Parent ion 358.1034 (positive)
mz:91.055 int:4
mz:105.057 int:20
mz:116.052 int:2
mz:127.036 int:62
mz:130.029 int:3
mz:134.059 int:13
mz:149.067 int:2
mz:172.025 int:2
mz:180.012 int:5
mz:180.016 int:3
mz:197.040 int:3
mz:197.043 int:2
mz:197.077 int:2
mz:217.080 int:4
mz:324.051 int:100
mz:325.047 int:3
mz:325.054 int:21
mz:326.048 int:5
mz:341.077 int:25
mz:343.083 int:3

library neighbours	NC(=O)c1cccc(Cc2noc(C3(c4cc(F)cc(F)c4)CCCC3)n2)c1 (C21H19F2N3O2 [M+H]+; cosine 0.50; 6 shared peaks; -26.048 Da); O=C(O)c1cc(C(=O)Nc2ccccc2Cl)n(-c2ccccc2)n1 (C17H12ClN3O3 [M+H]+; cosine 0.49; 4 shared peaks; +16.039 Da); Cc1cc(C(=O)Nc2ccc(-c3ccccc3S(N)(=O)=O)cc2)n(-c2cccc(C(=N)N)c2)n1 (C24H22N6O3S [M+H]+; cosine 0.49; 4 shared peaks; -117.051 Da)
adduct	[M+NH4]+
formula	C15H14F2N2O3S
precursor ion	C15H18F2N3O3S+
fragments	341.077 C15H15F2N2O3S+; 324.051 C15H12F2NO3S+; 180.012 C8H6NO2S+; 134.059 C8H8NO+; 127.036 C7H5F2+; 105.057 C7H7N+
neutral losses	H3N (ammonia from the adduct) to 341.077
smiles	NC(=O)c1cccc(CNS(=O)(=O)Cc2c(F)cccc2F)c1
name	3-{[(2,6-difluorophenyl)methanesulfonamido]methyl}benzamide
instrument	Bruker timsTOF Pro 2
collision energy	stepped 20/40/60 eV
ccs	177.0
